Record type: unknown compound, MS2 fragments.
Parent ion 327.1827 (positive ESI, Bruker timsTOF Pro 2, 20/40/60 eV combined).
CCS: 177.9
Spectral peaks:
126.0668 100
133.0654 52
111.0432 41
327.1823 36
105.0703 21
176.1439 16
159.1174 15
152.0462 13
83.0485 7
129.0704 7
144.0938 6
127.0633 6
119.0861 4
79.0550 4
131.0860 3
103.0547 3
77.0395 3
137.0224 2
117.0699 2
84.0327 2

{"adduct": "[M+H]+", "formula": "C18H22N4O2", "smiles": "c1ccc(C2CCCN2C(=O)Nc2ncncc2OC)c(C)c1C", "name": "2-(2,3-dimethylphenyl)-N-(5-methoxypyrimidin-4-yl)pyrrolidine-1-carboxamide"}
